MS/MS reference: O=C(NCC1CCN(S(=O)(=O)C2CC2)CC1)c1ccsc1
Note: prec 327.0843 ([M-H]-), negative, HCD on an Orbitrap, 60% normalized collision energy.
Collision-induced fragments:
- abundant, over 30%: 41.998, 82.995, 120.012
- less abundant, 5 to 30%: 63.962, 79.981, 105.001, 126.001
